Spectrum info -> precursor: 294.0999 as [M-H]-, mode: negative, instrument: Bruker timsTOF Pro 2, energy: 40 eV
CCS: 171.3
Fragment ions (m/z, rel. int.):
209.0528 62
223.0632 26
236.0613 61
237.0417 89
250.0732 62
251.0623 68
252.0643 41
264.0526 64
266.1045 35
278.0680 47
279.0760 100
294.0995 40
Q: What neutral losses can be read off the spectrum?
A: CH3 (a methyl radical) to 279.0760
Q: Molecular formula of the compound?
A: C15H13N5O2
Q: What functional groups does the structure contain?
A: lactam; aniline nitrogen; benzene ring; pyrimidine
Q: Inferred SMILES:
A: o1nc(C)c2c(Nc3ccc4c(c3)CC(=O)N4C)ncnc12
Q: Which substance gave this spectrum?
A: 1-methyl-5-({3-methyl-[1,2]oxazolo[5,4-d]pyrimidin-4-yl}amino)-2,3-dihydro-1H-indol-2-one
